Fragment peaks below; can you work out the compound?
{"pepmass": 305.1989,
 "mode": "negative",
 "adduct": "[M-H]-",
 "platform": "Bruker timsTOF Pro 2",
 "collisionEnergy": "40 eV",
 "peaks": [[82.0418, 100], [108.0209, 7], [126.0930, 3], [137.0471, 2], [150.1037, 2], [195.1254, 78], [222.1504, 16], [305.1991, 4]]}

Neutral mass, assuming [M-H]-: 305.1989 + 1.0073 = 306.2062 Da.
Within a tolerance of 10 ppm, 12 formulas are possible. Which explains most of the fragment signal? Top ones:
C9H26N10S -0.3 ppm, 96%
C16H26N4O2 +2.0 ppm, 100%
C16H34OS2 +3.5 ppm, 95%
C11H27ClN8 +4.8 ppm, 99%
C9H23FN10O +7.0 ppm, 96%
The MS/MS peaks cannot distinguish C16H26N4O2 from C11H27ClN8. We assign C16H26N4O2 (+2.0 ppm error, RDBE 6).
Given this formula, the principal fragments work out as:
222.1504 C13H20NO2-, loss of C3H5N3
195.1254 C9H15N4O-, loss of C7H10O
108.0209 C4H2N3O-, loss of C12H23NO
82.0418 C3H4N3-, loss of C13H21NO2
Match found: C16H26N4O2 / CC(C)CC(NC(=O)C1CCCCC1)C(=O)Nc1cc[nH]n1
